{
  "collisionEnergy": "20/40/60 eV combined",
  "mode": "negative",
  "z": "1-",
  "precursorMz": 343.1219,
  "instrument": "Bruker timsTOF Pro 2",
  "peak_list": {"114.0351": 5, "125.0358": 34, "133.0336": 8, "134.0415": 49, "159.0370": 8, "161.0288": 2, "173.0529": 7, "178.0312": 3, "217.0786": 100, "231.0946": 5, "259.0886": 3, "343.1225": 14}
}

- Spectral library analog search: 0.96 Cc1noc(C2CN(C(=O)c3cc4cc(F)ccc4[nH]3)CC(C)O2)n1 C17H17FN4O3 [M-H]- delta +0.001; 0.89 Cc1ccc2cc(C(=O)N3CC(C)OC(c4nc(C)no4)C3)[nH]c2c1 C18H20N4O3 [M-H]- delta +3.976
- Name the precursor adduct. [M-H]-
- Formula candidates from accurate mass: C17H17FN4O3 (+2.1 ppm), C15H22FN2O4P (-2.7 ppm), C16H25ClN2O2S (-9.7 ppm); 72 CHNOPSFCl formulas within 10 ppm
- Composition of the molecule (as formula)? C17H17FN4O3
- What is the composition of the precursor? C17H16FN4O3-
- Identify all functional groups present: amide, benzene ring, indole, morpholine, aryl fluoride
- Structure, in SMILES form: Cc1noc(C2CN(C(=O)c3cc4c(F)cccc4[nH]3)CC(C)O2)n1
- Compound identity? 4-fluoro-2-[(2R,6R)-2-methyl-6-(3-methyl-1,2,4-oxadiazol-5-yl)morpholine-4-carbonyl]-1H-indole
